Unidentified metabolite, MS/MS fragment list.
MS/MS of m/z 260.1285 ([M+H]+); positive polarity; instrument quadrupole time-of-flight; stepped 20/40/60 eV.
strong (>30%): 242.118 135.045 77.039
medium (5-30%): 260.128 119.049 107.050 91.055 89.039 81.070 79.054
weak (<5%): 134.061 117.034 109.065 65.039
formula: C15H17NO3
smiles: O=C(O)c1cccc(CNC(=O)C2CC2C2CC2)c1
